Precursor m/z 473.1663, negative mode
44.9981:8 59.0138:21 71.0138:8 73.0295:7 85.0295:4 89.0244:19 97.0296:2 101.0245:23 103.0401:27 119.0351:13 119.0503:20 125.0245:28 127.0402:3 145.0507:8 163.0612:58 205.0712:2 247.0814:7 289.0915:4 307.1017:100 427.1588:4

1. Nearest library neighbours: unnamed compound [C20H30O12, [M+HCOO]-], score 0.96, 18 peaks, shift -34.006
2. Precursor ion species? [M+HCOO]-
3. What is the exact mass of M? 428.1682
4. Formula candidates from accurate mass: C20H28O10 (-0.4 ppm), C23H31Cl2FO2 (-1.0 ppm), C19H29ClF4N2S (+1.1 ppm), C19H31F3O3S2 (+3.3 ppm), C11H27F3N6O6S (+3.8 ppm); 85 CHNOPSFCl formulas within 5 ppm
5. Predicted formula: C20H28O10
6. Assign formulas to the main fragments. 163.0612 C6H11O5-, 125.0245 C6H5O3-, 103.0401 C4H7O3-
7. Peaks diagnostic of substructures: 59.0138 = acetate or sugar cross-ring ion
8. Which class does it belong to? Carbohydrates and carbohydrate conjugates
9. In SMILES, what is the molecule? C1(O)C(COC2OC(C)C(O)C(O)C2O)OC(Oc2ccc(C=C)cc2)C(O)C1O
10. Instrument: Orbitrap ID-X
11. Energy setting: NCE 20
